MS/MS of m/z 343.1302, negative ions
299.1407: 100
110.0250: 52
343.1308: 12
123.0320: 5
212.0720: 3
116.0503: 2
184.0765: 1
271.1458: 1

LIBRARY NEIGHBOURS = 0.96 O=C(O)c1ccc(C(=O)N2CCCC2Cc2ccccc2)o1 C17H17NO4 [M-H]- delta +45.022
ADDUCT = [M-H]-
CANDIDATE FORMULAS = C18H20N2O5 (+0.7 ppm), C16H22F2N2O2S (+1.4 ppm), C11H18ClFN10 (-4.0 ppm), C13H21ClF4N4 (-4.7 ppm); 73 CHNOPSFCl formulas within 10 ppm
FORMULA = C18H20N2O5
SMILES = O=C(O)c1coc(C(=O)NCC(c2ccccc2)N2CCOCC2)c1
INSTRUMENT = Bruker timsTOF Pro 2
COLLISION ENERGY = stepped 20/40/60 eV
CCS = 196.3
